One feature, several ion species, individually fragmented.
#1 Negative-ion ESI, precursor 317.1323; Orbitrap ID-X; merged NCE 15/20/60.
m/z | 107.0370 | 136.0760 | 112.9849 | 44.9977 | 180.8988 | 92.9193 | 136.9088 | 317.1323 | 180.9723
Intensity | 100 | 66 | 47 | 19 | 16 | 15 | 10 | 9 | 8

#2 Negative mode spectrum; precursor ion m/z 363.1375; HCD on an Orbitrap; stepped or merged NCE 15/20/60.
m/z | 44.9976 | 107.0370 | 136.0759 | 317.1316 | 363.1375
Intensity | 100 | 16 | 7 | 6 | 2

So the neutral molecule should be 318.1396 from 317.1323 as [M-H]-; 318.1393 from 363.1375 as [M+HCOO]-.
Chemical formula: C17H22N2O2S. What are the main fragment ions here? from the [M-H]- precursor, 136.0760 C8H10NO-; 107.0370 C6H5NO-. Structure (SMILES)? CCOc1ccc(NC(=O)NCC(C)(C)c2ccsc2)cc1.
